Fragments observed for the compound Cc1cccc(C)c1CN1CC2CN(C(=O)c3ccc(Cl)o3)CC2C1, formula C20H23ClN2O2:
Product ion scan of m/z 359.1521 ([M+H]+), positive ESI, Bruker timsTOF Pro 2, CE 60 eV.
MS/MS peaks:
119.086	100
117.071	12
115.055	4
104.063	9
103.055	9
93.071	4
91.055	39
77.039	7
Collision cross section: 186.8
